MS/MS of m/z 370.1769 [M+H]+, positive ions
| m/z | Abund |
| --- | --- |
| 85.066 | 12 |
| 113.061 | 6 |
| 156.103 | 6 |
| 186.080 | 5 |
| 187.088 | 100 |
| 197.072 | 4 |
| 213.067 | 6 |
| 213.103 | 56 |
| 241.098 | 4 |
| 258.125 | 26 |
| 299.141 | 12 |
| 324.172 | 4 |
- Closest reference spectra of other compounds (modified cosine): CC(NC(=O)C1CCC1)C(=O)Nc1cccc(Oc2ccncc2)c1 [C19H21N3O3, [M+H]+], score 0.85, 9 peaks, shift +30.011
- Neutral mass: 369.1689
- Which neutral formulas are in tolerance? C12H25ClFN7O3 (+1.3 ppm), C20H23N3O4 (+2.1 ppm), C10H21F2N9O4 (+3.2 ppm); 66 CHNOPSFCl formulas within 10 ppm
- what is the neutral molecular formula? C20H23N3O4
- Note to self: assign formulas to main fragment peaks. 258.125 C14H16N3O2+, 213.103 C13H13N2O+, 187.088 C11H11N2O+
- What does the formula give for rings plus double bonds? 11
- Structural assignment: CC(NC(=O)C1CCOCC1)C(=O)Nc1ccc(Oc2ccncc2)cc1
- Instrument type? Bruker timsTOF Pro 2
- CE: 40 eV
- CCS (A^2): 204.5
